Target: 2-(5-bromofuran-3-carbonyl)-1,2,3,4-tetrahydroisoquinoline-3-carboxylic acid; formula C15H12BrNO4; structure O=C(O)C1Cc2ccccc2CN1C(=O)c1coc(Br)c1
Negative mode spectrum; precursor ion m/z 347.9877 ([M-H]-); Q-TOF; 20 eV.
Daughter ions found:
TALL, 30-100% at m/z 78.920 [Br-], 304.000 [C14H11BrNO2-], 347.988 [C15H11BrNO4-].
MEDIUM, 5-30% at m/z 158.062 [C10H8NO-], 224.072 [C14H10NO2-].
